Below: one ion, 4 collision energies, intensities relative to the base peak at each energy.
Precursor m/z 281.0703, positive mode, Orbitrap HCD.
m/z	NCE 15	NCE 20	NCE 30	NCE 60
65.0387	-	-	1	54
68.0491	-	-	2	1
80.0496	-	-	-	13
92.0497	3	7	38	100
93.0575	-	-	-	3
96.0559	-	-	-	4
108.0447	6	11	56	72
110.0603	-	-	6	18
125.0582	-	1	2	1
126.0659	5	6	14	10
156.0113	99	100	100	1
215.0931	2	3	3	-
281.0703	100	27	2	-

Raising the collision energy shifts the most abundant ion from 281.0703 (C11H13N4O3S+) to 92.0497 (C6H6N+).
Precursor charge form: [M+H]+
Propose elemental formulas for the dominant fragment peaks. 156.0113 C6H6NO2S+; 126.0659 C5H8N3O+; 92.0497 C6H6N+
Formula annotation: C11H12N4O3S
How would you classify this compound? Benzenesulfonamides
SMILES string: COc1nccnc1NS(=O)(=O)c1ccc(N)cc1
Which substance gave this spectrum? Sulfalene
